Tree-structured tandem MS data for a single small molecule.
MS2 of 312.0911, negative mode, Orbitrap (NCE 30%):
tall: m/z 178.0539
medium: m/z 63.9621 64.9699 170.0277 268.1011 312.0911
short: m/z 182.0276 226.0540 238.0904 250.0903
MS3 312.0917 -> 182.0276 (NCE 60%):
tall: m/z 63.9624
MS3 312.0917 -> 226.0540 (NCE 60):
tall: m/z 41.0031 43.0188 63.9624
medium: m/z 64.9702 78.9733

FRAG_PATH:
C14H18NO5S- -(C6H10O3)-> C8H8NO2S-
C14H18NO5S- -(C4H6O2)-> C10H12NO3S-
Identify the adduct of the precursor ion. [M-H]-. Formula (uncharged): C14H19NO5S. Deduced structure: O=C(O)c1ccc(CS(=O)(=O)NCCC2CCCO2)cc1.
